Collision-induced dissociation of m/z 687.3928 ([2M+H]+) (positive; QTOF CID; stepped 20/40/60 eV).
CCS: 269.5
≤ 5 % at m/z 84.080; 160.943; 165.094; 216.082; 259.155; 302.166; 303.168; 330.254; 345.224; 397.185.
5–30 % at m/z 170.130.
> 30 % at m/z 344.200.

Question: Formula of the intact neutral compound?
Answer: C16H29N3O3S
Question: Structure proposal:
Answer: O=S(=O)(CC1CCCC(C)C1)N1CCCC(N2CCNC2=O)C1
Question: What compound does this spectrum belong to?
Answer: 1-{1-[(3-methylcyclohexyl)methanesulfonyl]piperidin-3-yl}imidazolidin-2-one
